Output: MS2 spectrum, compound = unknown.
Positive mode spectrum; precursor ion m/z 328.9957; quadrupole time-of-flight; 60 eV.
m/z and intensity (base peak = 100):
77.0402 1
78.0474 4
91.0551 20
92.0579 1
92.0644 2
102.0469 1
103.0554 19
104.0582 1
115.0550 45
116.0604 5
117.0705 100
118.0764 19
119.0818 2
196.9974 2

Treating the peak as [M+H]+ leaves a neutral of 328.9957 - 1.0073 = 327.9884 Da.
The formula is C12H13BrN2O2S (+1.0 ppm, RDBE 7).
Identify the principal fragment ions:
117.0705 C9H9+, loss of C3H5BrN2O2S
115.0550 C9H7+, loss of C3H7BrN2O2S
So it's Cc1cc(C)c(S(=O)(=O)n2cccn2)c(C)c1Br, which fits C12H13BrN2O2S.
